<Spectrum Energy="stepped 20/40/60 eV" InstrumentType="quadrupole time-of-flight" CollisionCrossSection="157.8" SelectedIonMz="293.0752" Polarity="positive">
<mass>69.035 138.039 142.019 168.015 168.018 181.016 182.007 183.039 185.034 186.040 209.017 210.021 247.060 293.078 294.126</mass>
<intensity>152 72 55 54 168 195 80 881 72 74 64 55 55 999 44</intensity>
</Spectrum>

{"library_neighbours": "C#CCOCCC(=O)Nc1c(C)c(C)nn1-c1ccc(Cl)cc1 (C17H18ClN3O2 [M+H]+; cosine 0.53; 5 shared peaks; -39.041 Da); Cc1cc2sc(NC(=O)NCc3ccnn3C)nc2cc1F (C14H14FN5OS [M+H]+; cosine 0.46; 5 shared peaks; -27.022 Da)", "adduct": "[M+H-CH3OH]+", "candidate_formulas": "C15H17FN2O3S (-0.8 ppm), C18H13F5 (+1.2 ppm), C8H17FN8OS2 (-2.9 ppm), C15H20ClF3S (+4.6 ppm), C10H20N4O4S2 (+4.8 ppm); 72 CHNOPSFCl formulas within 10 ppm", "formula": "C15H17FN2O3S", "fragments": "209.017 C9H6FN2OS+, 183.039 C8H8FN2S+, 168.015 C7H5FN2S+, 69.035 C4H5O+", "groups": "ester; amide; methoxy; benzene ring; thiazole; aryl fluoride", "smiles": "COC(=O)CC(C)CC(=O)Nc1nc2c(C)c(F)ccc2s1"}
